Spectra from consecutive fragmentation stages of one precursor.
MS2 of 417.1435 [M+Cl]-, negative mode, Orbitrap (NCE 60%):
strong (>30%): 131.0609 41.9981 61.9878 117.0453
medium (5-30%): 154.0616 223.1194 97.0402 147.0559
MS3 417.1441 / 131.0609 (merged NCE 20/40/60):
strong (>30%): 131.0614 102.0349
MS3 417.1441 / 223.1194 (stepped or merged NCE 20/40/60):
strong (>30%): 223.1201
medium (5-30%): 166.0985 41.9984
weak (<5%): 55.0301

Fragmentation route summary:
C19H22ClN6O3-, minus C11H15ClN4O3 gives C8H7N2-
C19H22ClN6O3-, minus C9H7ClN2O gives C10H15N4O2-
Formula: C19H22N6O3
Smiles: O=c1cc(N2CCC(NC(=O)Cn3cnc4ccccc43)C2)n(C)c(=O)n1C
